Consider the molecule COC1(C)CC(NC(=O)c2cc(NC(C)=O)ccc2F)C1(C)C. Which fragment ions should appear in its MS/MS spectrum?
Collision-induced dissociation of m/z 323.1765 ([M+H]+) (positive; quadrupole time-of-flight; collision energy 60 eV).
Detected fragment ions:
# m/e,I,annotation
65.0389,158,C5H5+
67.0543,951,C5H7+
77.0385,285,C6H5+
79.0540,138,C6H7+
80.0611,106,C6H8+
83.0291,601,
90.0340,102,C6H4N+
91.0542,210,C7H7+
93.0698,464,C7H9+
95.0856,859,C7H11+
110.0403,999,C6H5FN+
111.0247,177,
112.0559,98,C6H7FN+
138.0359,256,C7H5FNO+
152.0507,73,C8H7FNO+
180.0462,241,C9H7FNO2+
